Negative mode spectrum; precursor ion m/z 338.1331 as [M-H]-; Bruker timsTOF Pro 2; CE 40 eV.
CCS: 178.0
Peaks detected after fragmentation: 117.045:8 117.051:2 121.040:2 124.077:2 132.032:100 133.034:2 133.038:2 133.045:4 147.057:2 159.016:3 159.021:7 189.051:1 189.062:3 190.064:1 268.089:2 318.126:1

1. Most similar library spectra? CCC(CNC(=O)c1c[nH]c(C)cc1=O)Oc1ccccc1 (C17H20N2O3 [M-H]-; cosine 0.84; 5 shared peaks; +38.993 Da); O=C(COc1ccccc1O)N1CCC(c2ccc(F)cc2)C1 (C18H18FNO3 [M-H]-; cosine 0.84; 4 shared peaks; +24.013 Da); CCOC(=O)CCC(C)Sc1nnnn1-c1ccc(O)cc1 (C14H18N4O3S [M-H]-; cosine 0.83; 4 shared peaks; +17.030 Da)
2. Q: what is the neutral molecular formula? C16H19F2N3O3
3. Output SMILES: COc1cccn2ncc(C(=O)NCC3(O)CCC(F)(F)CC3)c12
4. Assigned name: N-[(4,4-difluoro-1-hydroxycyclohexyl)methyl]-4-methoxypyrazolo[1,5-a]pyridine-3-carboxamide
